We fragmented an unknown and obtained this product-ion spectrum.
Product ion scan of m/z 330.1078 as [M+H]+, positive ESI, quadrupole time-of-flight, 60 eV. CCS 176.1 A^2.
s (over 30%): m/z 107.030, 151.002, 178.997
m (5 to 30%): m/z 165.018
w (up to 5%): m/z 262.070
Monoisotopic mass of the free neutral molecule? 329.0998. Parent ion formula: C17H17FN3OS+. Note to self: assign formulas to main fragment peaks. 178.997 C9H4FOS+; 151.002 C8H4FS+. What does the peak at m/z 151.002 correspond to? C8H4FS+. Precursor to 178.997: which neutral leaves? C8H13N3. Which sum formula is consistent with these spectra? C17H16FN3OS. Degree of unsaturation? 11. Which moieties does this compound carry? amide, benzene ring, pyrrolidine, thiophene, pyrazole, aryl fluoride. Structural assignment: n1cccn1CC1CCCN1C(=O)c1cc2cc(F)ccc2s1.
